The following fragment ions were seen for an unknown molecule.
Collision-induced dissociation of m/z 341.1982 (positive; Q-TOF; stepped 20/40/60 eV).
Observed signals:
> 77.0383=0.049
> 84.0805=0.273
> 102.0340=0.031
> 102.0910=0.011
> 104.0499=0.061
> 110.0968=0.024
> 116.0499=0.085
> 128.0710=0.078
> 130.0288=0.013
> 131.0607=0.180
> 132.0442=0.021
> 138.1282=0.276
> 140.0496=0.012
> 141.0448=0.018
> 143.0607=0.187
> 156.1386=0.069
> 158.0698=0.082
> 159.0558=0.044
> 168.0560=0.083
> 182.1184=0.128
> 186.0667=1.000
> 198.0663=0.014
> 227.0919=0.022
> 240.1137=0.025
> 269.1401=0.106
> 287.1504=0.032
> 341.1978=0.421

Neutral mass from [M+H]+: 341.1982 - 1.0073 = 340.1909 Da.
Tolerance 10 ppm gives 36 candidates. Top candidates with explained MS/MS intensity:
C19H24N4O2 +2.9 ppm, 84%
C9H22F2N10O2 +4.1 ppm, 66%
C14H25ClN8 +5.4 ppm, 64%
C12H21FN10O +7.5 ppm, 42%
C12H29FN6S2 +8.8 ppm, 51%
Consensus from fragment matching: C19H24N4O2 (+2.9 ppm error, RDBE 10).
Fragments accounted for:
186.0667 C10H8N3O+, loss of C9H17NO
143.0607 C9H7N2+, loss of C10H18N2O2
138.1282 C9H16N+, loss of C10H9N3O2
131.0607 C8H7N2+, loss of C11H18N2O2
84.0805 C5H10N+, loss of C14H15N3O2; tetrahydropyridinium (piperidine type)
Fragmentation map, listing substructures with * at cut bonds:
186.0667 *C(=O)Nc1cnn(-c2ccccc2)c1
143.0607 *c1cnn(-c2ccccc2)c1
84.0805 *C1CCN(*)CC1
Assigned: 4-cyclobutoxy-N-(1-phenyl-1H-pyrazol-4-yl)piperidine-1-carboxamide / C19H24N4O2 / O=C(Nc1cnn(-c2ccccc2)c1)N1CCC(OC2CCC2)CC1
